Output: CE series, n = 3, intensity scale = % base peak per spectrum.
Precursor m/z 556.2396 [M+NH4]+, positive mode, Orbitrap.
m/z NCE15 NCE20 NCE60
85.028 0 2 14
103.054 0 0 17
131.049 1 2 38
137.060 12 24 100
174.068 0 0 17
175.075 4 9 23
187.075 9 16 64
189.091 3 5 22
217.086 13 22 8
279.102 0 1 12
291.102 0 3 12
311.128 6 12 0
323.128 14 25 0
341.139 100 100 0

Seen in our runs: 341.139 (C20H21O5+) tops the low-energy scan, 137.060 (C8H9O2+) tops the high-energy scan.
Q: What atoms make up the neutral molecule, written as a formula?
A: C26H34O12
Q: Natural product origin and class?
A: Shikimates and Phenylpropanoids > Lignans > Furanoid lignans
Q: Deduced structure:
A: COc1cc(CC2(O)COC(c3ccc(OC4OC(CO)C(O)C(O)C4O)c(OC)c3)C2CO)ccc1O
Q: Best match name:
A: Olivil 4'-O-beta-D-glucopyranoside
